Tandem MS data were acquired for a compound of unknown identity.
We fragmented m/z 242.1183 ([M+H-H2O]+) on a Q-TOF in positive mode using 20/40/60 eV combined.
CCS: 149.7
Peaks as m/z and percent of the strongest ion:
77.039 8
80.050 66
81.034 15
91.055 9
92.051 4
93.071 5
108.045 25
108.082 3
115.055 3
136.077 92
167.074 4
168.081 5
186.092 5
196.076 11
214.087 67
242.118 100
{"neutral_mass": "259.1208", "precursor_ion": "C15H16NO2+", "fragments": "214.087 C13H12NO2+; 196.076 C13H10NO+; 136.077 C8H10NO+; 108.045 C6H6NO+; 93.071 C7H9+; 91.055 C7H7+; 80.050 C5H6N+; 77.039 C6H5+", "neutral_losses": "C2H4 (ethylene) to 214.087, C2H6O (ethanol) to 196.076", "diagnostic_ions": "91.055 = benzyl/tropylium; 77.039 = phenyl", "formula": "C15H17NO3", "rdbe": "8", "groups": "alcohol; benzene ring; pyridine", "smiles": "CCOc1cccc(COc2ccccc2CO)n1"}
